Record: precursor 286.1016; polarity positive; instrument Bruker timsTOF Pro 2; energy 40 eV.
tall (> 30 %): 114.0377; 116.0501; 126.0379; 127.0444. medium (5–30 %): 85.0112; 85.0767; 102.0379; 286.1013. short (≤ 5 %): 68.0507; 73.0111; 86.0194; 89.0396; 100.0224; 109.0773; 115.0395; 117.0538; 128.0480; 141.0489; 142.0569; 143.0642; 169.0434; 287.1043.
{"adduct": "[M+H]+", "neutral_mass": "285.0936", "formula": "C15H15N3OS", "smiles": "Cc1nc(C)c(CNC(=O)Cc2ccc(C#N)cc2)s1", "name": "2-(4-cyanophenyl)-N-[(2,4-dimethyl-1,3-thiazol-5-yl)methyl]acetamide"}
